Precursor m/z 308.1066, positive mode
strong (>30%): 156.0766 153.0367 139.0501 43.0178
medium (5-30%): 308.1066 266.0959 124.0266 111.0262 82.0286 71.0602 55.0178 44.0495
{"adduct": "[M+H]+", "formula": "C14H17N3O3S", "fragments": "266.0959 C12H16N3O2S+, 156.0766 C6H10N3O2+, 153.0367 C8H9OS+, 139.0501 C6H7N2O2+, 111.0262 C6H7S+, 82.0286 C4H4NO+, 71.0602 C3H7N2+, 43.0178 C2H3O+", "rdbe": "8", "smiles": "COc1nn(C)cc1C(=O)NCCc1ccc(C(C)=O)s1", "instrument": "Orbitrap ID-X, MSn scans merged into one pseudo-MS2", "collision_energy": "merged NCE 15/20/30/40/60"}
